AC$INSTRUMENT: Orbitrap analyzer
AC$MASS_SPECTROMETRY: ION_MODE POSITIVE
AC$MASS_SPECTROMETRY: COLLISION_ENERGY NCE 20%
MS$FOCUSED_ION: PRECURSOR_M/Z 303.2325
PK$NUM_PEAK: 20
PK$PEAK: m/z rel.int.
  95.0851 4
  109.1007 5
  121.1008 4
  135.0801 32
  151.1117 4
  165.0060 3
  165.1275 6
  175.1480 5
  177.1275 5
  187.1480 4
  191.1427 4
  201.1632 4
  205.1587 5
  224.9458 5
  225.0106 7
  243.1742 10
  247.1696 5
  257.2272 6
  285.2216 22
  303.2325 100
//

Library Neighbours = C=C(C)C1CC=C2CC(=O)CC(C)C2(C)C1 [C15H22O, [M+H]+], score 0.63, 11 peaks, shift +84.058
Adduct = [M+H-H2O]+
Candidate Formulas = C13H32N6OS (-0.1 ppm), C17H33FO4 (-1.6 ppm), C20H32O3 (+2.0 ppm), C18H34F2S (+2.7 ppm), C15H33ClN4O (+4.7 ppm)
Formula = C20H32O3
Fragments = 285.2216 C20H29O+; 243.1742 C17H23O+; 135.0801 C9H11O+
Neutral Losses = H2O (water) to 285.2216
Name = DITERPENE DERIV 329
Smiles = CC1=CC(=O)CC2C1(C)CCC(C)C2(C)CCC(C)CC(=O)O
